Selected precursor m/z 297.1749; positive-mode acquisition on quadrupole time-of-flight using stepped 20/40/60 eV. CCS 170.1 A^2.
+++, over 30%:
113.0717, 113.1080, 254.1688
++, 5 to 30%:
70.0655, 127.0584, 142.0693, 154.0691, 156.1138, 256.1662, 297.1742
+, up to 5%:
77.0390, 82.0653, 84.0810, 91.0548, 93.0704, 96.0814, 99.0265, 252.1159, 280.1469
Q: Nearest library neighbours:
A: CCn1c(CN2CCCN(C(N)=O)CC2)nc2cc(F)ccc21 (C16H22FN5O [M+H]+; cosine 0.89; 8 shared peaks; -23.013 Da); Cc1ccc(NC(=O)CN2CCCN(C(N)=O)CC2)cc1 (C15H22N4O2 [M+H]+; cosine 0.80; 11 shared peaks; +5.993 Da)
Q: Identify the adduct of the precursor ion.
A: [M+H]+
Q: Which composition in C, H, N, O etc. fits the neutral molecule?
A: C14H24N4OS
Q: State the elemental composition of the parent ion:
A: C14H25N4OS+
Q: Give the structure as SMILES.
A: C1CCN(Cc2ncc(C(C)(C)C)s2)CCN1C(N)=O
